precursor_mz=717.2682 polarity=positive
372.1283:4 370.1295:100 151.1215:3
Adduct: [2M+Na]+
Neutral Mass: 347.1401
Formula: C18H22ClN3O2
Smiles: CN(C)C1CCCC1NC(=O)Cc1coc(-c2ccc(Cl)cc2)n1
Instrument: Bruker timsTOF Pro 2
Collision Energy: 20/40/60 eV combined
Ccs: 262.3
